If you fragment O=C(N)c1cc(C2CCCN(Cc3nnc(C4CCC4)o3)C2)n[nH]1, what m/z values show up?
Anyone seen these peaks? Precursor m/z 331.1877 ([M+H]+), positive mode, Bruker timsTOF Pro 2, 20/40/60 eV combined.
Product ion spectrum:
| n | ProductMz | I(rel) |
| --- | --- | --- |
| 1 | 91.0546 | 6 |
| 2 | 106.0658 | 2 |
| 3 | 134.0974 | 5 |
| 4 | 135.0925 | 7 |
| 5 | 147.0557 | 9 |
| 6 | 190.0980 | 100 |
| 7 | 207.1246 | 88 |
| 8 | 331.1883 | 13 |
